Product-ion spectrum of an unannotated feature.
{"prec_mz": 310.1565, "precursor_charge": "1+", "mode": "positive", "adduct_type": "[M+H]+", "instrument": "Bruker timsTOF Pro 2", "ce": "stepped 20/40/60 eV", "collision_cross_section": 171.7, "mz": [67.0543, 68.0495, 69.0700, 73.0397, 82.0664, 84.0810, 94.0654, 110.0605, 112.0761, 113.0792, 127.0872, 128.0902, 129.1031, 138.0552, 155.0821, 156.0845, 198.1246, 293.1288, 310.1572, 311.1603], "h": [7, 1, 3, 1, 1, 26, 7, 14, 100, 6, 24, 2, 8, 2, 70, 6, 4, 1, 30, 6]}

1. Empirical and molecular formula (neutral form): C15H20FN3O3
2. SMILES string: NC(=O)C1CCN(C(=O)NCCOc2ccc(F)cc2)CC1
